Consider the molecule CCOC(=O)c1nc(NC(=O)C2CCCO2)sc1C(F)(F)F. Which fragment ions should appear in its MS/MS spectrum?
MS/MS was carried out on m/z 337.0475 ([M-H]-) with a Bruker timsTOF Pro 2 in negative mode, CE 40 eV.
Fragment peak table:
peak_mz: [88.001, 108.008, 119.972, 133.003, 138.971, 139.051, 164.974, 189.965, 238.003, 239.011, 337.049]
relInt: [0.56, 1.00, 0.05, 0.20, 0.43, 0.17, 0.05, 0.06, 0.66, 0.09, 0.24]
label: [null, null, null, null, null, null, "C4F3N2S-", "C5F2N2O2S-", "C7H5F3N2O2S-", "C7H6F3N2O2S-", "C12H12F3N2O4S-"]
